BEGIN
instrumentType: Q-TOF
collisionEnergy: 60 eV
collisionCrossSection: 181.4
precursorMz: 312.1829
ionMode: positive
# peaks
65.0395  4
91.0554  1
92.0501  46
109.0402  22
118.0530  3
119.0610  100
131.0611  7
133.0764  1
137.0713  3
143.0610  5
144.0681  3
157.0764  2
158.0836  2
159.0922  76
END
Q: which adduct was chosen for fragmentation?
[M+H]+
From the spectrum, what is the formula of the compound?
C17H21N5O
Structure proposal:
CCn1nc(C)cc1C(=O)NC(C)(C)c1nc2ccccc2[nH]1
